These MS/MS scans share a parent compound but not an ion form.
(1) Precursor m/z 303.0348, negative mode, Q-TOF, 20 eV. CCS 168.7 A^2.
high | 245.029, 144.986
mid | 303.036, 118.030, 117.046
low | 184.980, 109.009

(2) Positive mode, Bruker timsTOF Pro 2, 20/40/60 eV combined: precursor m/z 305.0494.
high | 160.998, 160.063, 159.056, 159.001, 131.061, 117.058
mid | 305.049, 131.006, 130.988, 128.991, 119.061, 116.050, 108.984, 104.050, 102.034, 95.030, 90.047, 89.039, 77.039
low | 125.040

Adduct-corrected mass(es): 304.0421 from 303.0348 as [M-H]-, 304.0421 from 305.0494 as [M+H]+.
1. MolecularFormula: C15H10ClFN2O2
2. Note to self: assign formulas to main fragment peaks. from the [M+H]+ precursor, 160.063 C9H8N2O+; 159.056 C9H7N2O+; 159.001 C7H5ClFO+; 128.991 C6H3ClF+; 117.058 C8H7N+
3. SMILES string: N#Cc1ccc(NC(=O)COc2ccc(F)cc2Cl)cc1
4. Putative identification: 2-(2-chloro-4-fluorophenoxy)-N-(4-cyanophenyl)acetamide
